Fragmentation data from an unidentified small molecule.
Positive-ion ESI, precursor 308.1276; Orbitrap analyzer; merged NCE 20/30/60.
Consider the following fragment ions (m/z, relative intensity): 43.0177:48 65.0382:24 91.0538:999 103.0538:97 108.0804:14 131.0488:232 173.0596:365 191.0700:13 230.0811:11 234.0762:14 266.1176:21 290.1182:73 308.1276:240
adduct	[M+H]+
formula	C19H17NO3
smiles	c1ccccc1C1C(C(C)=O)=C(O)C(=O)N1Cc1ccccc1
